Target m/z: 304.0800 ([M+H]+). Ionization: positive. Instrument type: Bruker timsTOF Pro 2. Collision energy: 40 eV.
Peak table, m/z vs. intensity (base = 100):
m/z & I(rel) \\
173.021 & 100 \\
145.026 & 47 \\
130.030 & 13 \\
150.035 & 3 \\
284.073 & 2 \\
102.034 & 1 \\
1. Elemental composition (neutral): C13H12F3NO4
2. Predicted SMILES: O=C(O)C1CN(C(=O)c2ccccc2C(F)(F)F)CCO1
3. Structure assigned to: 4-[2-(trifluoromethyl)benzoyl]morpholine-2-carboxylic acid
